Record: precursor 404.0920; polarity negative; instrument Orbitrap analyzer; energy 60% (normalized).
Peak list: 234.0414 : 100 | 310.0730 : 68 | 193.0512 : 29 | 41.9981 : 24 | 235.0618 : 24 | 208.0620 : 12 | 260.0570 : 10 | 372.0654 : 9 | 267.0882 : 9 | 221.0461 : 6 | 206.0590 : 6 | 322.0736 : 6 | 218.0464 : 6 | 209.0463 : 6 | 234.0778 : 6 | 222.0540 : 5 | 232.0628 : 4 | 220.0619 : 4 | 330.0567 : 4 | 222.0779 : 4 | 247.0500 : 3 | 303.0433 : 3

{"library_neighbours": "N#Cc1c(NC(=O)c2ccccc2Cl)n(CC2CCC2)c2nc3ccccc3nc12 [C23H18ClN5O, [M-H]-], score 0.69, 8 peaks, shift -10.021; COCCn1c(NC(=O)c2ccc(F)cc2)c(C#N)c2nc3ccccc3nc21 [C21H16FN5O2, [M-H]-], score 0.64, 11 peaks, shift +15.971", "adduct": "[M-H]-", "candidate_formulas": "C21H16ClN5O2 (+0.1 ppm), C20H24NO2PS2 (+1.7 ppm), C11H16FN9O5S (+3.4 ppm); 92 CHNOPSFCl formulas within 5 ppm", "formula": "C21H16ClN5O2", "fragments": "310.0730 C18H8N5O-, 235.0618 C13H7N4O-, 234.0414 C12H4N5O-, 193.0512 C11H5N4-, 41.9981 CNO-", "diagnostic_ions": "41.9981 = cyanate", "smiles": "COCCn1c(NC(=O)c2ccccc2Cl)c(C#N)c2nc3ccccc3nc21"}
